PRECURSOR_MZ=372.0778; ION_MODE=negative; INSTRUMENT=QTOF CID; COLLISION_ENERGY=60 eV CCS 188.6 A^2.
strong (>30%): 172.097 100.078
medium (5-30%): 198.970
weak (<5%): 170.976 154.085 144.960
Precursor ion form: [M-H]-
Which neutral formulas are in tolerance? C17H21Cl2NO4 (+0.8 ppm), C23H16ClNO2 (-5.0 ppm), C11H18F6NO4P (-7.2 ppm), C11H19ClF2N5O3P (-8.4 ppm); 134 CHNOPSFCl formulas within 10 ppm
Give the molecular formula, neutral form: C17H21Cl2NO4
Identify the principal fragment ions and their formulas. 198.970 C9H5Cl2O-; 172.097 C8H14NO3-; 100.078 C5H10NO-
Give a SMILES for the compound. O=C(O)CCN(C(=O)CCc1cccc(Cl)c1Cl)C1CCOCC1
